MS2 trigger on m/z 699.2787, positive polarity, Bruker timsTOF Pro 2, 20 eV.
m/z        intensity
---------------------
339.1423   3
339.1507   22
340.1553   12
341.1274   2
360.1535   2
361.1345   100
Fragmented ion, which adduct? [2M+Na]+. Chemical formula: C17H20F2N2O3.
